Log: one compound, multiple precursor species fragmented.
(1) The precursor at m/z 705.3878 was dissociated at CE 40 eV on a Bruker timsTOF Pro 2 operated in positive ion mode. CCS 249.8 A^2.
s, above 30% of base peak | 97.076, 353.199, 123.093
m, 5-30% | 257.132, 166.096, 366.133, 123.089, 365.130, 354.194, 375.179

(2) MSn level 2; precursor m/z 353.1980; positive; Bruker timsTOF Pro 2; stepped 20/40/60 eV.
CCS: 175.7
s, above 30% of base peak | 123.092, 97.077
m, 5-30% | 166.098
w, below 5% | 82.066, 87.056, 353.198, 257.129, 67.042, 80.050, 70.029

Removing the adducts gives 352.1903 from 705.3878 as [2M+H]+; 352.1907 from 353.1980 as [M+H]+.
{"formula": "C20H24N4O2", "fragments": "from the [M+H]+ precursor, 166.098 C8H12N3O+; 123.092 C7H11N2+; 97.077 C5H9N2+; 87.056 C3H7N2O+", "smiles": "N(CCOc1ccc2ccccc2c1)C(=O)NC(C)c1cnn(C)c1C"}
